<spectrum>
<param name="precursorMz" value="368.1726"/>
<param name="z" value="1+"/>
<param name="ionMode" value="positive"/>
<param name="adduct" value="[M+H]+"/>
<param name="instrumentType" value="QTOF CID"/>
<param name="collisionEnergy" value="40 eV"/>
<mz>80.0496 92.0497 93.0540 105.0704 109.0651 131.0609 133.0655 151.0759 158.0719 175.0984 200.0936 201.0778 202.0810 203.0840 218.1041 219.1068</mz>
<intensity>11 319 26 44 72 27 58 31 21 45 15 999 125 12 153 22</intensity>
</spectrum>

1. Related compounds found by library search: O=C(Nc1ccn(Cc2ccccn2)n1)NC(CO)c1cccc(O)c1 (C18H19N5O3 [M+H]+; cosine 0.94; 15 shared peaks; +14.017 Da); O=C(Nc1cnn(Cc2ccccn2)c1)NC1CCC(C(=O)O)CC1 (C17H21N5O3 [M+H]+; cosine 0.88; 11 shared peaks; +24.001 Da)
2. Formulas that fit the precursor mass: C16H22FN5O4 (-0.7 ppm), C19H21N5O3 (+2.4 ppm), C13H23F2N5O5 (-3.8 ppm), C11H25N7O5S (+4.2 ppm), C17H31Cl2NO3 (-7.6 ppm); 56 CHNOPSFCl formulas within 10 ppm
3. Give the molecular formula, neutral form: C19H21N5O3
4. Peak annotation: 218.1041 C10H12N5O+, 201.0778 C10H9N4O+, 133.0655 C9H9O+, 109.0651 C7H9O+, 92.0497 C6H6N+
5. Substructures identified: phenol; alcohol; urea; benzene ring; pyridine; pyrazole
6. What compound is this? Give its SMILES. CC(CO)(NC(=O)Nc1ccn(Cc2ccccn2)n1)c1cccc(O)c1
